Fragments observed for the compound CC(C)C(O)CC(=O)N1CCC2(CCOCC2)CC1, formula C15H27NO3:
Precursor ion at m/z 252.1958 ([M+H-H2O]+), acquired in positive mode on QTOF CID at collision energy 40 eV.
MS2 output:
strong (>30%): 156.1393 [C9H18NO+] 110.0967 [C7H12N+] 81.0689 [C6H9+]
medium (5-30%): 112.0762 [C6H10NO+] 95.0861 [C7H11+] 108.0821 [C7H10N+] 252.1952 [C15H26NO2+] 135.0824 [C9H11O+] 93.0682 [C7H9+] 139.1138 [C9H15O+] 91.0550 [C7H7+]
